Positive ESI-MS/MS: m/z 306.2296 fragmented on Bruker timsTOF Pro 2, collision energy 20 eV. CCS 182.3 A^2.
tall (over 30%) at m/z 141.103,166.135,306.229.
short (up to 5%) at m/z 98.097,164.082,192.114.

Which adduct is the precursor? [M+H]+
Candidate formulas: C13H28FN5O2 (-1.2 ppm), C16H27N5O (+2.5 ppm), C15H32ClN3O (-3.5 ppm); 7 CHNOPSFCl formulas within 10 ppm
What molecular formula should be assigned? C16H27N5O
Q: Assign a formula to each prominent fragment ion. 166.135 C9H16N3+; 141.103 C7H13N2O+; 98.097 C6H12N+
Functional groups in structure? tertiary amine, urea, piperidine, pyrazole
Can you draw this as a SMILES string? Cc1n[nH]cc1C1CCN(C(=O)NC2CCN(C)CC2)CC1
